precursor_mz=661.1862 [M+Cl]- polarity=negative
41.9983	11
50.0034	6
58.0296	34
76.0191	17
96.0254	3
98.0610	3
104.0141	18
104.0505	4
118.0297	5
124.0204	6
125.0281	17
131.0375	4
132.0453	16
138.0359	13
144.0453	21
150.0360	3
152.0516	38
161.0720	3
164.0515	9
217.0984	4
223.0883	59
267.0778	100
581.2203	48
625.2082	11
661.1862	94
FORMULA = C31H32F2N4O8
FRAGMENTS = 581.2203 C30H31F2N4O6-, 267.0778 C15H11N2O3-, 223.0883 C11H12FN2O2-
DIAGNOSTIC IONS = 41.9983 = cyanate
RDBE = 17
SMILES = CC(=O)NCC1CN(c2ccc(OCC3(O)CCN(c4cc5c(cc4F)c(=O)c(C(=O)O)cn5C4CC4)CC3)c(F)c2)C(=O)O1
INSTRUMENT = Orbitrap ID-X, MSn scans merged into one pseudo-MS2
COLLISION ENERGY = stepped or merged NCE 20/30/40/60
